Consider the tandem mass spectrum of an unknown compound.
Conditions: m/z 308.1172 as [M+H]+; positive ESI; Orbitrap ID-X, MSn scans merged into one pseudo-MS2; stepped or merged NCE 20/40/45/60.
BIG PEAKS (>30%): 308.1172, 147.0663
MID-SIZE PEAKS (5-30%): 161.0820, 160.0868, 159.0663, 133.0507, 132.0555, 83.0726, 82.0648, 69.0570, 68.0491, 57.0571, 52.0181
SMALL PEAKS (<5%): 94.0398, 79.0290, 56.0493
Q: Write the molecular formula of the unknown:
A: C13H17N5O2S
Q: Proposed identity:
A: 3-[4-(cyclopropanesulfonyl)-1,4-diazepan-1-yl]pyrazine-2-carbonitrile
Q: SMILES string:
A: N#Cc1nccnc1N1CCCN(S(=O)(=O)C2CC2)CC1
